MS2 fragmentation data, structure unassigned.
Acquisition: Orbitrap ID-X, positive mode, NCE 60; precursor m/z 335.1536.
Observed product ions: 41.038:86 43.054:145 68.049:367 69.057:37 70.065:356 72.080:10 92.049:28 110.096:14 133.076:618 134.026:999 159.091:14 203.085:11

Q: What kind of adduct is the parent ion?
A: [M+H]+
Q: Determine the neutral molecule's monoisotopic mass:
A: 334.1463
Q: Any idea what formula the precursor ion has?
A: C16H23N4O2S+
Q: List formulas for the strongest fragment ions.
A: 134.026 C4H8NO2S+; 133.076 C8H9N2+; 70.065 C4H8N+; 69.057 C4H7N+; 68.049 C4H6N+; 43.054 C3H7+; 41.038 C3H5+
Q: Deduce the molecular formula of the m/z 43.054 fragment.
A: C3H7+
Q: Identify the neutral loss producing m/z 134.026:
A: C12H15N3
Q: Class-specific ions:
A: 70.065 = pyrrolinium (proline/pyrrolidine immonium)
Q: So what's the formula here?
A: C16H22N4O2S
Q: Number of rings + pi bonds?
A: 8
Q: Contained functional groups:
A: sulfonamide, benzene ring, pyrrolidine, imidazole
Q: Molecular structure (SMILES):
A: C1C(n2c(C)nc3ccccc32)CCN1S(=O)(=O)N1CCCC1
